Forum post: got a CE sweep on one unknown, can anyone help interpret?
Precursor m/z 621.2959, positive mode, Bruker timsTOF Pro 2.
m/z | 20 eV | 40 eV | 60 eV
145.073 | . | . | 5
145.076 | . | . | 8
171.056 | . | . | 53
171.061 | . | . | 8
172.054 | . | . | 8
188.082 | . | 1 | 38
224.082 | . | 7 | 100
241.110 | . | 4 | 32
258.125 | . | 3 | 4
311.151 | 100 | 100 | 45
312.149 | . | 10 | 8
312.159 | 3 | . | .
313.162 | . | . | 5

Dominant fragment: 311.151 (C17H19N4O2+) at low energy, 224.082 (C13H10N3O+) at high energy.
Name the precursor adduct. [2M+H]+
Main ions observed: 311.151 C17H19N4O2+; 241.110 C13H13N4O+; 224.082 C13H10N3O+; 188.082 C10H10N3O+; 171.056 C10H7N2O+
Provide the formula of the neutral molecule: C17H18N4O2
Give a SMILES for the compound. N#CCCn1ncc(C(=O)NC2CC(O)C2)c1-c1ccccc1
